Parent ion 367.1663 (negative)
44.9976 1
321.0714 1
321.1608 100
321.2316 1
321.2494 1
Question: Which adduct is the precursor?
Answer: [M+HCOO]-
Question: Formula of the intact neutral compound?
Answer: C20H22N2O2
Question: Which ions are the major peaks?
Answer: 321.1608 C20H21N2O2-
Question: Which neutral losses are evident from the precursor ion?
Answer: CH2O2 (formic acid from the adduct) to 321.1608
Question: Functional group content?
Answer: amide, lactam, benzene ring
Question: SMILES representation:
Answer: Cc1cccc(C)c1NC(=O)C1CC(=O)N(Cc2ccccc2)C1
Question: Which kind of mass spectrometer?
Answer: Orbitrap ID-X
Question: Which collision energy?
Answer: 15% (normalized)
